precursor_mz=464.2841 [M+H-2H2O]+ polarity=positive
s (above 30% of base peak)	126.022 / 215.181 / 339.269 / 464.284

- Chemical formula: C26H45NO6S
- Main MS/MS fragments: 339.269 C24H35O+; 126.022 C2H8NO3S+
- Which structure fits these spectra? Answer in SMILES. CC(CCC(=O)NCCS(=O)(=O)O)C1CCC2C3CCC4CC(O)CCC4(C)C3CC(O)C12C
- Compound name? Taurodeoxycholic acid
- Detected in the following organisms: Homo sapiens
- MS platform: Orbitrap ID-X
- Which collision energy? NCE 20%
